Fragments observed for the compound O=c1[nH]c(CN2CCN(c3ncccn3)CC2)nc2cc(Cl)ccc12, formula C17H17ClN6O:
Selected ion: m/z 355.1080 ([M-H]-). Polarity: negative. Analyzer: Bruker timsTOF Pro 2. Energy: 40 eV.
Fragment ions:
94.0406, 23 <C4H4N3->
122.0741, 5
192.0105, 100
197.0601, 17
218.0128, 58 <C10H5ClN3O->
220.0274, 5
232.0282, 15 <C11H7ClN3O->
234.0437, 18 <C11H9ClN3O->
248.0594, 13 <C12H11ClN3O->
355.1084, 76 <C17H16ClN6O->
